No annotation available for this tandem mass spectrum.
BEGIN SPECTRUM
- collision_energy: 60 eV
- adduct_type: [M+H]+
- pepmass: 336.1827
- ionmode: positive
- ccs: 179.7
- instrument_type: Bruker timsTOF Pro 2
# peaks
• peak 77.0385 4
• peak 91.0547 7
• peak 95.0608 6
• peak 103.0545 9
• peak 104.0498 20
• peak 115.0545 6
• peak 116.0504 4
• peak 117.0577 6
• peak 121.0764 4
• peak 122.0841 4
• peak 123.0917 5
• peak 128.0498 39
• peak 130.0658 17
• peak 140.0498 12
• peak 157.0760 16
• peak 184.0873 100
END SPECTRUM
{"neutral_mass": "335.1746", "diagnostic_ions": "77.0385 = phenyl", "formula": "C19H21N5O", "rdbe": "12", "groups": "aniline nitrogen; benzene ring; pyrazole; pyrimidine", "smiles": "Cn1nccc1C1OCCC1CNc1cc(-c2ccccc2)ncn1"}
